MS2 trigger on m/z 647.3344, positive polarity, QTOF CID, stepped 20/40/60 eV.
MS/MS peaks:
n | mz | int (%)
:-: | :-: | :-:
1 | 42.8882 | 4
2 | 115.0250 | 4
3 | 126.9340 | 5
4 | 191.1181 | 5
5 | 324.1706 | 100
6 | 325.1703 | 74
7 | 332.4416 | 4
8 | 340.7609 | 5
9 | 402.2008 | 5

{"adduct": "[2M+H]+", "neutral_mass": "323.1634", "formula": "C19H21N3O2", "fragments": "324.1706 C19H22N3O2+, 191.1181 C11H15N2O+", "smiles": "CN1C(=O)CCC(C(=O)NCc2cccnc2)C1c1ccccc1"}
